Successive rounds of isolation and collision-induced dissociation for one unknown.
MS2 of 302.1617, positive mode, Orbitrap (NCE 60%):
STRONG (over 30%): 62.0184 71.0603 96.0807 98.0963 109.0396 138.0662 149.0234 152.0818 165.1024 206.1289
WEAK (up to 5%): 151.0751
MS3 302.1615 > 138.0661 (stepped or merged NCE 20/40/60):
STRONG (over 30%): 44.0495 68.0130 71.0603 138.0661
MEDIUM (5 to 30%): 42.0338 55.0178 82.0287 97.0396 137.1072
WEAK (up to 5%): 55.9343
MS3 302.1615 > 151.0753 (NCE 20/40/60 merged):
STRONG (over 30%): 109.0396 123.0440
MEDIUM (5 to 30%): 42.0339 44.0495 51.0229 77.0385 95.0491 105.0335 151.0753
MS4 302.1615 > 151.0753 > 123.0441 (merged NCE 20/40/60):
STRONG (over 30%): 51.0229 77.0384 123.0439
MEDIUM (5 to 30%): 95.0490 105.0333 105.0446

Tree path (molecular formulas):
C15H20N5O2+ -(C9H12N2O)-> C6H8N3O+
adduct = [M+H]+
formula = C15H19N5O2
smiles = Cn1cnc(N2CCC(COc3cnccn3)CC2)cc1=O
